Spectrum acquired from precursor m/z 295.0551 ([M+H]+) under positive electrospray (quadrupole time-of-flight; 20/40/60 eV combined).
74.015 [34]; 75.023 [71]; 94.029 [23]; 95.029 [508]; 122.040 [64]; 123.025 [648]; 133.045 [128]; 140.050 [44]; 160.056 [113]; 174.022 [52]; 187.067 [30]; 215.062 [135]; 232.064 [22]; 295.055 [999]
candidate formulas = C13H11FN2O3S (+1.3 ppm), C16H10N2O2S (+5.2 ppm), C13H14ClF3S (+7.3 ppm), C11H11ClN6S (+8.1 ppm); 66 CHNOPSFCl formulas within 10 ppm
formula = C13H11FN2O3S
fragments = 215.062 C12H8FN2O+; 123.025 C7H4FO+; 122.040 C7H5FN+; 95.029 C6H4F+; 75.023 C6H3+
smiles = c1(C(=O)Nc2ccc(S(C)(=O)=O)nc2)cccc(F)c1
